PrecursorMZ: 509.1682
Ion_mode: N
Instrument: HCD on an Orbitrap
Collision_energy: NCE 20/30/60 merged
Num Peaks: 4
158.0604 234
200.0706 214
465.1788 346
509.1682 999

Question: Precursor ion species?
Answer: [M-H]-
Question: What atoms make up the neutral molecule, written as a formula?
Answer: C28H25F3N2O4
Question: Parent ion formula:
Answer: C28H24F3N2O4-
Question: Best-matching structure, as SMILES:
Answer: COc1ccc2nccc(C(=O)CCC3CCN(CC#Cc4cc(F)cc(F)c4F)CC3C(=O)O)c2c1
